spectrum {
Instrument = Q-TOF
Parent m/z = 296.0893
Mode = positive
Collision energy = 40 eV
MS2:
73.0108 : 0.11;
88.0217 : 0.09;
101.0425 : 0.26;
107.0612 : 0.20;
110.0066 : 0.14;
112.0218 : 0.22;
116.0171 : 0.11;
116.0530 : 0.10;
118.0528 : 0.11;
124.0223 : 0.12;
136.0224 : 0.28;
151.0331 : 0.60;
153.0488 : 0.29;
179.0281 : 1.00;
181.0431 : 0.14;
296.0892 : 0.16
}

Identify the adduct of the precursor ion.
[M+H]+
What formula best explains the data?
C13H17N3OS2
Common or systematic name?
4-{1,3-dimethyl-1H-thieno[2,3-c]pyrazole-5-carbonyl}-1,4-thiazepane
Proposed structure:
Cc1nn(C)c2sc(C(=O)N3CCCSCC3)cc12
